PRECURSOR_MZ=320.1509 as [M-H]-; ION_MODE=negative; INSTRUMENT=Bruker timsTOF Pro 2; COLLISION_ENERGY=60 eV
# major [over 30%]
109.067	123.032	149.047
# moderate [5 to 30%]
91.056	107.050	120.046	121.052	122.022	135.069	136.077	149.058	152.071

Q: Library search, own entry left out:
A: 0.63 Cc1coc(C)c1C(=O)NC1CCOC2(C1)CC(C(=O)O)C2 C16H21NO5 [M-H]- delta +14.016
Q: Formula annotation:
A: C17H23NO5
Q: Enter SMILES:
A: CCCc1occc1C(=O)NC1CCOC2(C1)CC(C(=O)O)C2
